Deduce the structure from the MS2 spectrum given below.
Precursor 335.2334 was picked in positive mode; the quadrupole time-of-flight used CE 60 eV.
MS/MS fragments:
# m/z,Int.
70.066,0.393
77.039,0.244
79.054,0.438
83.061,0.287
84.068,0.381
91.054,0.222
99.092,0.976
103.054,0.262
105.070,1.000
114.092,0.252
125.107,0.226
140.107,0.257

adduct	[M+H]+
neutral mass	334.2256
precursor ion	C19H31N2O3+
fragments	105.070 C8H9+; 99.092 C5H11N2+; 79.054 C6H7+
diagnostic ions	91.054 = benzyl/tropylium, 77.039 = phenyl
formula	C19H30N2O3
rdbe	6
groups	amide; alcohol; tertiary amine; benzene ring; piperazine
smiles	CCc1ccc(OCC(O)CN2CCN(C(=O)C(C)C)CC2)cc1
